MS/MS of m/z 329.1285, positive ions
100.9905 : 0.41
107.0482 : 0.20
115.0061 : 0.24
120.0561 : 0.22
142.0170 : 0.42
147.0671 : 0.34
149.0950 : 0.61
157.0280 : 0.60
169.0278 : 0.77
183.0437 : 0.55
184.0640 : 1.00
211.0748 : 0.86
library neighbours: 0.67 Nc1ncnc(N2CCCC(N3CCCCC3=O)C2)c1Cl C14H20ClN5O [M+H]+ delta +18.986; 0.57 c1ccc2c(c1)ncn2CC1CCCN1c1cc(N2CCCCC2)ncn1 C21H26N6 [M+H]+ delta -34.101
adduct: [M+H]+
formula: C16H17ClN6
groups: benzene ring; pyrrolidine; imidazole; pyrimidine; aryl chloride
smiles: Nc1ncnc(N2CCCC2Cn2cnc3ccccc32)c1Cl
instrument: Bruker timsTOF Pro 2
collision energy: 60 eV
ccs: 168.8
